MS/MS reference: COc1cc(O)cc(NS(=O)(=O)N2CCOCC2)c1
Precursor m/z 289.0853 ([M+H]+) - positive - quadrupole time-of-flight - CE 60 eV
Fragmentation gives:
78.0350 15 C5H4N+
83.0490 12 C5H7O+
88.0768 15 C4H10NO+
92.0505 14 C6H6N+
93.0349 23 C6H5O+
93.0598 14
95.0373 20 C5H5NO+
96.0217 82
108.0458 32 C6H6NO+
110.0615 100 C6H8NO+
111.0455 91 C6H7O2+
126.0577 12
Collision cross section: 163.4
